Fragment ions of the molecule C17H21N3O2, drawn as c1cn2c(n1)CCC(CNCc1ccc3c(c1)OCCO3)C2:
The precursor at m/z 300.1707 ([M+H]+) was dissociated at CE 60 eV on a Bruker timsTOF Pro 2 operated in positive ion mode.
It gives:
-----
149.060 100 C9H9O2+
123.045 59 C7H7O2+
77.039 45 C6H5+
105.034 24 C7H5O+
121.066 20 C8H9O+
91.054 12 C7H7+
131.050 11 C9H7O+
93.070 10 C7H9+
-----
CCS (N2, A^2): 167.7
